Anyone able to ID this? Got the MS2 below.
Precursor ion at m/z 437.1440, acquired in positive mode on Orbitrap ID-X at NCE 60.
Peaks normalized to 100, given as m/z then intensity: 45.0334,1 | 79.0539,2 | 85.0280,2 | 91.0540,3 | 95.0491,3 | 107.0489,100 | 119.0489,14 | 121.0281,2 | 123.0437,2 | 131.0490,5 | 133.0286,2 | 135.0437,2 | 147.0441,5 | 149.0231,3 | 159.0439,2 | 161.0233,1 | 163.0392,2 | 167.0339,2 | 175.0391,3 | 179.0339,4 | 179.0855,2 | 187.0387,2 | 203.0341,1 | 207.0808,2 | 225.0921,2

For [M+H]+ the neutral molecule weighs 437.1440 - 1.0073 = 436.1367.
Got 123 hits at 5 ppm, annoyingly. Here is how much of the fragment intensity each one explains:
C15H17FN10O5 0.0 ppm, 100%
C21H24O10 -0.5 ppm, 100%
C16H21N8O5P -1.2 ppm, 100%
C17H21ClN8O4 -1.6 ppm, 100%
Rather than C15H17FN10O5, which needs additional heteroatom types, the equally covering C21H24O10 is selected (-0.5 ppm, RDBE 10).
Peak-by-peak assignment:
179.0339 C9H7O4+, loss of C12H18O6
147.0441 C9H7O2+, loss of C12H18O8
131.0490 C9H7O+, loss of C12H18O9
119.0489 C8H7O+, loss of C13H18O9
107.0489 C7H7O+, loss of C14H18O9; hydroxybenzyl
91.0540 C7H7+, loss of C14H18O10; benzyl/tropylium
Rough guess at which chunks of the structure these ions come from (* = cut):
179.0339 *CC(O)C(=O)c1ccc(O)c(*)c1O
107.0489 *Cc1ccc(O)cc1
91.0540 *Cc1ccc(*)cc1
NPClassifier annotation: Shikimates and Phenylpropanoids / Flavonoids / Chalcones
Best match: Coatlin A (C21H24O10), SMILES O=C(c1ccc(O)c(C2OC(CO)C(O)C(O)C2O)c1O)C(O)Cc1ccc(O)cc1
